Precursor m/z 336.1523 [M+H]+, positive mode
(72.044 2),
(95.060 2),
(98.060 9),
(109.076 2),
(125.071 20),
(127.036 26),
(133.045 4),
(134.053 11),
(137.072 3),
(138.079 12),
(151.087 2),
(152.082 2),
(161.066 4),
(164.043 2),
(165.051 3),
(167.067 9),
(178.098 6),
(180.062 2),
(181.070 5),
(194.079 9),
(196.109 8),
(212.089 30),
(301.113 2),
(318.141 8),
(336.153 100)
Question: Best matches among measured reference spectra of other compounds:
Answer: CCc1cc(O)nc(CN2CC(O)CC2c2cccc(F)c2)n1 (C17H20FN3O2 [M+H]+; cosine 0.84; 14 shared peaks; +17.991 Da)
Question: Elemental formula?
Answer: C17H19F2N3O2
Question: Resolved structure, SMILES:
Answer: CCc1cc(O)nc(CN2CC(O)CC2c2cc(F)ccc2F)n1
Question: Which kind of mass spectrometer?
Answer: Bruker timsTOF Pro 2
Question: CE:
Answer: stepped 20/40/60 eV
Question: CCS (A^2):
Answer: 172.0
